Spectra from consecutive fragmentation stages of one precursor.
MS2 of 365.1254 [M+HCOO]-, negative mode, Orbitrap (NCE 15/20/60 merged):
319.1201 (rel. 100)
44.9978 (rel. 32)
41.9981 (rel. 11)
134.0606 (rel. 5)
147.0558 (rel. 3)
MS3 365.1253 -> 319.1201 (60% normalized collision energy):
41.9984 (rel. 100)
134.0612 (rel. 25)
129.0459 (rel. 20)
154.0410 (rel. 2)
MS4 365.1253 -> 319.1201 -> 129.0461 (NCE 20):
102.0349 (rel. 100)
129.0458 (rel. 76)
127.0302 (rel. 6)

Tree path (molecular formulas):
C19H17N4O4- -(CH2O2)-> C18H15N4O2- -(C10H10N2O2)-> C8H5N2-
{"formula": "C18H16N4O2", "smiles": "NC(=O)c1cccc(CCNC(=O)c2ccc3nccnc3c2)c1", "name": "N-[2-(3-carbamoylphenyl)ethyl]quinoxaline-6-carboxamide"}
